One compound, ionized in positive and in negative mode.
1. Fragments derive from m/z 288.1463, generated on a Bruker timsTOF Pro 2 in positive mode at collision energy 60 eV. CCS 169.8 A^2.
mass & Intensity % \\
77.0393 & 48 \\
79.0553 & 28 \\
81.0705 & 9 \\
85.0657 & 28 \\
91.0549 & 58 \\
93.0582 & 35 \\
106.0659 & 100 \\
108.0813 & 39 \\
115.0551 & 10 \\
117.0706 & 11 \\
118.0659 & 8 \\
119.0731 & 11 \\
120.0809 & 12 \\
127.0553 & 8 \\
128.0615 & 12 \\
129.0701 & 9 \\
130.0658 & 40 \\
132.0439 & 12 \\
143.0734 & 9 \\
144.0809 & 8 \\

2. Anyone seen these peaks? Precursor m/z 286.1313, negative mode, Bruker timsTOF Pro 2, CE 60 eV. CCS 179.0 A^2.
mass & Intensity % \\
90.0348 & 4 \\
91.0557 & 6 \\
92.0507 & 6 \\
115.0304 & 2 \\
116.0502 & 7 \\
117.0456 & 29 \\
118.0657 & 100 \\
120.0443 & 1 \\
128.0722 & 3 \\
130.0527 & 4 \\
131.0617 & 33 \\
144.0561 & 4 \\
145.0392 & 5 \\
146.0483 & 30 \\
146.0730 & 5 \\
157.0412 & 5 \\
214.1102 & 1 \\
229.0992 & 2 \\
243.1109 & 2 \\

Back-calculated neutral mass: 287.1390 from 288.1463 as [M+H]+, 287.1386 from 286.1313 as [M-H]-.
Question: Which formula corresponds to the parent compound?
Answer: C14H17N5O2
Question: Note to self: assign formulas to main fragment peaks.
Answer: from the [M+H]+ precursor, 130.0658 C9H8N+, 108.0813 C7H10N+, 106.0659 C7H8N+, 91.0549 C7H7+, 77.0393 C6H5+
Question: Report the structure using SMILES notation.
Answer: O=C(Nc1cccc(Cc2nn[nH]n2)c1)C1CCCCO1
